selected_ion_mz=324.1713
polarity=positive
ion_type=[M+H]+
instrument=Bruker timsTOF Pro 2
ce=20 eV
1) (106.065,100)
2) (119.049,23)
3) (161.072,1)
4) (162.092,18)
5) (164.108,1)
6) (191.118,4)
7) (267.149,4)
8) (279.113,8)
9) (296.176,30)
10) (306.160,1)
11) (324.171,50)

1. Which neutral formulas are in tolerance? C19H21N3O2 (+2.0 ppm), C11H22F5N3O2 (+2.5 ppm), C9H22FN9OS (-3.7 ppm), C15H27ClFNO3 (-7.2 ppm); 28 CHNOPSFCl formulas within 10 ppm
2. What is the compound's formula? C19H21N3O2
3. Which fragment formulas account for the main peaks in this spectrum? 296.176 C18H22N3O+; 279.113 C17H15N2O2+; 162.092 C10H12NO+; 119.049 C8H7O+; 106.065 C7H8N+
4. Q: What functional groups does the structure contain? amide, lactam, tertiary amine, benzene ring
5. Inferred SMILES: CN(C)C(=O)c1cccc(CN2CC(=O)Nc3ccccc3C2)c1
